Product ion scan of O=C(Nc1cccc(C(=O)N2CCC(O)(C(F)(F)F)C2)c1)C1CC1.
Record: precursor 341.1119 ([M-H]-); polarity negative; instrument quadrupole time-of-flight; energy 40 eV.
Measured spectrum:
271.1098; 1.00 [C15H15N2O3-] | 253.0983; 0.11 [C15H13N2O2-] | 244.0976; 0.05 [C14H14NO3-] | 243.1147; 0.03 | 243.0779; 0.16 [C13H11N2O3-] | 229.0992; 0.05 | 227.1198; 0.03 | 216.1034; 0.22 [C13H14NO2-] | 215.0824; 0.16 [C12H11N2O2-] | 203.0828; 0.09 [C11H11N2O2-] | 199.0879; 0.05 [C12H11N2O-] | 188.0723; 0.08 | 185.0721; 0.12 [C11H9N2O-] | 160.0769; 0.29 [C10H10NO-] | 159.0679; 0.03 [C10H9NO-] | 148.0770; 0.07 [C9H10NO-] | 147.0563; 0.03 [C8H7N2O-] | 110.0246; 0.09 [C5H4NO2-] | 85.0299; 0.05 | 82.0298; 0.04 [C4H4NO-]
Ion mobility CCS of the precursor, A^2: 171.7
